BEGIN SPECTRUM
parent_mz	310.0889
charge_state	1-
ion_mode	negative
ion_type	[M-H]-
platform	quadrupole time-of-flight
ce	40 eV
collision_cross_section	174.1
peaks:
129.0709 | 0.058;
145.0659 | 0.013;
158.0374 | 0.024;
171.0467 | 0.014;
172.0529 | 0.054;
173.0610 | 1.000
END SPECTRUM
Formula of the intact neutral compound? C18H14FNO3. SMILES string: Cc1ccc2c(=O)cc(C(=O)Nc3ccc(F)cc3)oc2c1C.
